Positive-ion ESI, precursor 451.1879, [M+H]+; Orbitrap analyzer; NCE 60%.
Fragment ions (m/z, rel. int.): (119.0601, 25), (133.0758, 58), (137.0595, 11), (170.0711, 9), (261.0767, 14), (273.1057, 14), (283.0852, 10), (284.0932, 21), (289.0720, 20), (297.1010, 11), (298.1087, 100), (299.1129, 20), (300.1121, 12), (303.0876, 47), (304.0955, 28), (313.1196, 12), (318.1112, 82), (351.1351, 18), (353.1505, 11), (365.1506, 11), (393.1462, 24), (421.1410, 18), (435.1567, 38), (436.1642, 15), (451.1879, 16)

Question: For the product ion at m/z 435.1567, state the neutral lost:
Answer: CH4
Question: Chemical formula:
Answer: C26H22N6O2
Question: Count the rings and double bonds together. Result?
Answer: 19
Question: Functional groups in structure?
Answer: methoxy, aniline nitrogen, benzene ring, imidazole
Question: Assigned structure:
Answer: c1c(OC)cc(OC)cc1-n1c(N)c(-c2nc3ccccc3n2C)c2nc3ccccc3nc21
